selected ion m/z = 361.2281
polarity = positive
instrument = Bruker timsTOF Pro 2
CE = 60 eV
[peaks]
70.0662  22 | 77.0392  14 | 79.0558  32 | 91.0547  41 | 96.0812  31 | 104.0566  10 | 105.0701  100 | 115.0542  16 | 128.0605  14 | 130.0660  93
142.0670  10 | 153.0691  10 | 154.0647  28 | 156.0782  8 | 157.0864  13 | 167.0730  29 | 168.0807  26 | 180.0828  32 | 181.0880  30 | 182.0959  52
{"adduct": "[M+H]+", "candidate_formulas": "C21H29FN2O2 (-1.3 ppm), C24H28N2O (+1.8 ppm), C16H32F4N2S (-3.9 ppm); 27 CHNOPSFCl formulas within 10 ppm", "formula": "C24H28N2O", "fragments": "182.0959 C13H12N+, 181.0880 C13H11N+, 167.0730 C12H9N+, 130.0660 C9H8N+, 105.0701 C8H9+, 96.0812 C6H10N+, 91.0547 C7H7+, 79.0558 C6H7+", "smiles": "CC(c1ccccc1)C(O)CN1CCC(c2ccnc3ccccc23)CC1"}
